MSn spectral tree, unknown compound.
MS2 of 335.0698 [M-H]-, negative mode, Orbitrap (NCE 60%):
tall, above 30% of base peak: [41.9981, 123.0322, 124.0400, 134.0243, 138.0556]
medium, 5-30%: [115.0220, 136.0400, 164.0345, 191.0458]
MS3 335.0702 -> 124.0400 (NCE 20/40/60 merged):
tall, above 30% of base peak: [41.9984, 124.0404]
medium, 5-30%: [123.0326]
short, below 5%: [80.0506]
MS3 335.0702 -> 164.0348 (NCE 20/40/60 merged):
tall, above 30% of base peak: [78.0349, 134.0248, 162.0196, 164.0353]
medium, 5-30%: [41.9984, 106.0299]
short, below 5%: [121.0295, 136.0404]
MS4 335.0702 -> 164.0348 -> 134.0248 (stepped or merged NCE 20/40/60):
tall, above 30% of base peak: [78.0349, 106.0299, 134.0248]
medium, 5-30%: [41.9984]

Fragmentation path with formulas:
C15H15N2O5S- -(C9H9NO3S)-> C6H6NO2-
C15H15N2O5S- -(C7H9NO2S)-> C8H6NO3- -(CH2O)-> C7H4NO2-
Question: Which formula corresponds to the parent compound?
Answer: C15H16N2O5S
Question: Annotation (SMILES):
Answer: CC1SC(C)C(=O)N(CC(=O)Nc2ccc3c(c2)OCO3)C1=O
